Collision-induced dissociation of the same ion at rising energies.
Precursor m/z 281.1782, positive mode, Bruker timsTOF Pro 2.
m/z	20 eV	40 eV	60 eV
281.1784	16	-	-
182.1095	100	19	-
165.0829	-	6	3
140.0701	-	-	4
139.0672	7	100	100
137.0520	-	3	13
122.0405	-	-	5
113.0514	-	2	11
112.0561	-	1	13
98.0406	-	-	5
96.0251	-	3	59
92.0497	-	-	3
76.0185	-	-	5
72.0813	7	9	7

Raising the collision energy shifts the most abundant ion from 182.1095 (C9H13FN3+) to 139.0672 (C7H8FN2+).
1. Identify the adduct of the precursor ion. [M+H]+
2. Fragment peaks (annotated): 182.1095 C9H13FN3+; 139.0672 C7H8FN2+; 137.0520 C7H6FN2+; 113.0514 C5H6FN2+; 96.0251 C5H3FN+
3. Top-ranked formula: C14H21FN4O
4. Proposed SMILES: CC(C)C(N)C(=O)N1CCN(c2ccc(F)cn2)CC1
5. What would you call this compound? (2S)-2-amino-1-[4-(5-fluoropyridin-2-yl)piperazin-1-yl]-3-methylbutan-1-one
